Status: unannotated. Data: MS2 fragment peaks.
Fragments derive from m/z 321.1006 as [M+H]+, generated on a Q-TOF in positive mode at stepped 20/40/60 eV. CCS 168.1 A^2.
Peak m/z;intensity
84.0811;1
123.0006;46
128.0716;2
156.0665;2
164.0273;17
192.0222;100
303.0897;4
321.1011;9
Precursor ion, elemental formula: C16H18ClN2O3+. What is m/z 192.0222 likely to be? C10H7ClNO+. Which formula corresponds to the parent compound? C16H17ClN2O3. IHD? 9. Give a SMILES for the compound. Cn1c(C(=O)N2CCCC(C(=O)O)C2)c(Cl)c2ccccc21. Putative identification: 1-(3-chloro-1-methyl-1H-indole-2-carbonyl)piperidine-3-carboxylic acid.
